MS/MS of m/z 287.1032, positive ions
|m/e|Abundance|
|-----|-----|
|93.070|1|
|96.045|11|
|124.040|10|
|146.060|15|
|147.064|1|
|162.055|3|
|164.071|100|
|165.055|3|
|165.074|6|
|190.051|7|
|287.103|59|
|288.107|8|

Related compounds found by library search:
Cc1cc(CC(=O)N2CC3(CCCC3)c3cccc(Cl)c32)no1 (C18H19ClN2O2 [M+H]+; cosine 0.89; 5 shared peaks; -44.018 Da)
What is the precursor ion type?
[M+H]+
Which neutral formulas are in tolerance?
C8H14N8O2S (-0.4 ppm), C8H20ClN4O3P (-0.8 ppm), C15H14N2O4 (+2.0 ppm), C8H19FN4O2S2 (+9.0 ppm); 40 CHNOPSFCl formulas within 10 ppm
Proposed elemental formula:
C15H14N2O4
Fragment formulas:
190.051 C10H8NO3+, 164.071 C9H10NO2+, 162.055 C9H8NO2+, 146.060 C9H8NO+, 124.040 C6H6NO2+, 96.045 C5H6NO+
Q: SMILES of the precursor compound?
Cc1cc(CC(=O)N2Cc3ccc(C(=O)O)cc3C2)no1
Instrument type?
Bruker timsTOF Pro 2
Energy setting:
20 eV
